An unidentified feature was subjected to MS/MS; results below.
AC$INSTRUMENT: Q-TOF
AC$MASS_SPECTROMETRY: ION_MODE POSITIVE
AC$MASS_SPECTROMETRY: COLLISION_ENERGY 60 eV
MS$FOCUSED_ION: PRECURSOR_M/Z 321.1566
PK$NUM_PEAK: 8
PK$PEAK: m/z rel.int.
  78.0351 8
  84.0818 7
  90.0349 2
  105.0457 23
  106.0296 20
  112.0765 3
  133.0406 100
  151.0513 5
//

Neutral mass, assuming [M+H]+: 321.1566 - 1.0073 = 320.1493 Da.
formula_candidates=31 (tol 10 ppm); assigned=C15H20N4O4; error=+2.7 ppm; rdbe=8
Given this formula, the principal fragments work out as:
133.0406 C7H5N2O+, loss of C8H16N2O3
106.0296 C6H4NO+, loss of C9H17N3O3
105.0457 C6H5N2+, loss of C9H16N2O4
84.0818 C5H10N+, loss of C10H11N3O4; tetrahydropyridinium (piperidine type)
78.0351 C5H4N+, loss of C10H17N3O4
Substructures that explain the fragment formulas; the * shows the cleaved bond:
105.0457 *Cc1cccc(N*)n1
84.0818 *C1CCCN(*)C1
78.0351 *c1cccc(*)n1
Pretty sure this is methyl 2-{6-[(3-carbamoylpiperidine-1-carbonyl)amino]pyridin-2-yl}acetate, C15H20N4O4, SMILES C(N)(=O)C1CCCN(C(=O)Nc2cccc(CC(=O)OC)n2)C1.
